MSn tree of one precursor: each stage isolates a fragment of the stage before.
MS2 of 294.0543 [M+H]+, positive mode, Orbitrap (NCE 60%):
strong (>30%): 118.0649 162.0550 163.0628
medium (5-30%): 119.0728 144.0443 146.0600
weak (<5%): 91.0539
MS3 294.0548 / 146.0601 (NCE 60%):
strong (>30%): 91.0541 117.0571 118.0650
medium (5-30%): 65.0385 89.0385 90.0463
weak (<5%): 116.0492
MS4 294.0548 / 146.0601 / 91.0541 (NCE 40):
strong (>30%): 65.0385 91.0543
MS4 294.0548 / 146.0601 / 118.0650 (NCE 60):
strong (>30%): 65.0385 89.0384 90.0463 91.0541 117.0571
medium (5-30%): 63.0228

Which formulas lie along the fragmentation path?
C12H12N3O4S+, minus C3H4N2O3S gives C9H8NO+, minus C2HNO gives C7H7+
C12H12N3O4S+, minus C3H4N2O3S gives C9H8NO+, minus CO gives C8H8N+
FORMULA	C12H11N3O4S
SMILES	O=C(O)c1ccc2c(c1)CCN2S(=O)(=O)c1cnc[nH]1
